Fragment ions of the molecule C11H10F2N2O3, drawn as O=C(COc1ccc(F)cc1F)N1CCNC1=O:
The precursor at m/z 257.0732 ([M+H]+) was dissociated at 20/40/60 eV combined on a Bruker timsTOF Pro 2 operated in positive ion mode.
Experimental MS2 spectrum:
**S (30-100%)** 127.051
**M (5-30%)** 99.056 [C4H7N2O+]
**W (0-5%)** 85.040 [C3H5N2O+], 95.030, 113.021 [C6H3F2+], 143.031 [C7H5F2O+]
Ion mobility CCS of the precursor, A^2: 151.5
